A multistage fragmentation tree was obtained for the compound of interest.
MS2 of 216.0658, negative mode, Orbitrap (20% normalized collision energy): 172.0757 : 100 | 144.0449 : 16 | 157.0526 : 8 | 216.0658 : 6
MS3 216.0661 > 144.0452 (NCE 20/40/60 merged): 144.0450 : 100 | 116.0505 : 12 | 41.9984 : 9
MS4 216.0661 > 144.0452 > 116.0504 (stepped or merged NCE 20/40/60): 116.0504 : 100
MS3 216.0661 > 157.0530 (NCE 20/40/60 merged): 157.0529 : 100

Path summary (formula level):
C12H10NO3- -(C3H4O2)-> C9H6NO- -(CO)-> C8H6N-
C12H10NO3- -(C2H3O2)-> C10H7NO-
Which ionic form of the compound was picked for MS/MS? [M-H]-. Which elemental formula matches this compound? C12H11NO3. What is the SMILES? CC(C(=O)O)n1ccc2ccccc2c1=O.
